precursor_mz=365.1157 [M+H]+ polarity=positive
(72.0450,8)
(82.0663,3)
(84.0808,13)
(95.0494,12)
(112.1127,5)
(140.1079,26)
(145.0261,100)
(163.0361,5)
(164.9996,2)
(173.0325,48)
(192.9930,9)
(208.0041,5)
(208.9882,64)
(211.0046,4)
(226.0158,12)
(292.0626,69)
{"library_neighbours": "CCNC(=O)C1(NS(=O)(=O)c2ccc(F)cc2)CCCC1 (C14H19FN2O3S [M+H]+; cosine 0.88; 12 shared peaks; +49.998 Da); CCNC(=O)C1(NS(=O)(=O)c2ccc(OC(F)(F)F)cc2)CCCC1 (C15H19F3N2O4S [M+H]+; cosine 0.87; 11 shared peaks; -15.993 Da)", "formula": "C15H19F3N2O3S", "smiles": "FC(F)(F)c1ccc(S(=O)(=O)NC2(C(=O)NCC)CCCC2)cc1", "instrument": "Bruker timsTOF Pro 2", "collision_energy": "40 eV"}
